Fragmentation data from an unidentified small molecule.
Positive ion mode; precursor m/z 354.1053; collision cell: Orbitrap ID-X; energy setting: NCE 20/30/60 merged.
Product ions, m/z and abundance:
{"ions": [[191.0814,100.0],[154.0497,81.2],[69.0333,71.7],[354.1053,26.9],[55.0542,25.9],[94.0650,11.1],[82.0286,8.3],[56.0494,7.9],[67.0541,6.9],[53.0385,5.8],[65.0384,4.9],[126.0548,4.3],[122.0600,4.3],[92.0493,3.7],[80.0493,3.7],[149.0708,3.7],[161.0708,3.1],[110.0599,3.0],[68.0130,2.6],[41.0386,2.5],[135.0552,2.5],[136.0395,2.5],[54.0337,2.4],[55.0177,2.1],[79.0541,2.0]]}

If [M+H]+ is correct, the neutral compound is 354.1053 - 1.0073 = 353.0980 Da.
Neutral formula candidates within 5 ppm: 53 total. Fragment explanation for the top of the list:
C14H11N9O3 -1.3 ppm, 100%
C16H14F3N3O3 -2.0 ppm, 100%
C13H15N5O7 +2.5 ppm, 100%
The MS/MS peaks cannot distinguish C16H14F3N3O3 from C14H11N9O3. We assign C16H14F3N3O3 (-2.0 ppm error, RDBE 10).
Fragment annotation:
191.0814 C10H11N2O2+, loss of C6H4F3NO
122.0600 C7H8NO+, loss of C9H7F3N2O2
94.0650 C6H8N+, loss of C10H7F3N2O3
92.0493 C6H6N+, loss of C10H9F3N2O3
82.0286 C4H4NO+, loss of C12H11F3N2O2
69.0333 C4H5O+, loss of C12H10F3N3O2
56.0494 C3H6N+, loss of C13H9F3N2O3
Fragment-to-structure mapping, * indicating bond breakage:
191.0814 *C1CN(C(=O)c2cc(C3CC3)on2)C1
82.0286 *C(=O)N1CC(*)C1
56.0494 *C1CN(*)C1
Compound: O=C(c1cc(C2CC2)on1)N1CC(Oc2ccnc(C(F)(F)F)c2)C1; Formula: C16H14F3N3O3
